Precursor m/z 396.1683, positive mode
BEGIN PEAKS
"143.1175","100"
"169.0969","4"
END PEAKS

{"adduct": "[M+H]+", "candidate_formulas": "C19H26ClN3O4 (-0.4 ppm), C13H27F2NO10 (+1.8 ppm), C15H24F3N5O2S (+1.9 ppm), C19H29Cl2F2NO (+4.0 ppm), C15H19F2N9O2 (-4.9 ppm); 51 CHNOPSFCl formulas within 5 ppm", "formula": "C19H26ClN3O4", "precursor_ion": "C19H27ClN3O4+", "rdbe": "8", "smiles": "c1(Cl)ccc(OCC2CCCO2)c(NC(=O)N2CCN3CCOCC3C2)c1", "instrument": "Orbitrap ID-X", "collision_energy": "NCE 20"}
